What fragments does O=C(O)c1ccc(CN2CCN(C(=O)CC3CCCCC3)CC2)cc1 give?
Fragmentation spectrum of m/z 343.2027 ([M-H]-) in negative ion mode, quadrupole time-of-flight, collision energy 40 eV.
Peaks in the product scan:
strong (>30%): 230.1556 123.0817 [C8H11O-]
medium (5-30%): 299.2122 [C19H27N2O-] 166.1239 [C10H16NO-] 140.1080 [C8H14NO-] 132.0807 [C9H10N-] 118.0664 [C8H8N-]
weak (<5%): 343.2000 [C20H27N2O3-] 91.0560 [C7H7-] 77.0423
CCS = 206.3
